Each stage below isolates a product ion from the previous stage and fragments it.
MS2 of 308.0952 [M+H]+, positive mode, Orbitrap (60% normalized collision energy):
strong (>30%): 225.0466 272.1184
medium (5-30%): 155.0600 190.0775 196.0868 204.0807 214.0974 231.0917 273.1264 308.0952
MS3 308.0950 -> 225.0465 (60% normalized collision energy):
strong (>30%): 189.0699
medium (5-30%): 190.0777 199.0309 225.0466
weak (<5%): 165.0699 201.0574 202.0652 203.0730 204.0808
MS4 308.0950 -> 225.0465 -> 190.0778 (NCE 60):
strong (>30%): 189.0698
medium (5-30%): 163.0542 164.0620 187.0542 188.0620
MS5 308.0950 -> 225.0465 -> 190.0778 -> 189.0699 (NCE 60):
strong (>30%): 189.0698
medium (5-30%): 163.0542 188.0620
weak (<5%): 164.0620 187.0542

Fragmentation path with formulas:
C18H15ClN3+ -(C3H5N3)-> C15H10Cl+ -(Cl)-> C15H10+ -(H)-> C15H9+
formula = C18H14ClN3
smiles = C1=C(c2ccc(Cl)cc2)c2ccccc2-n2c(C)nnc2C1
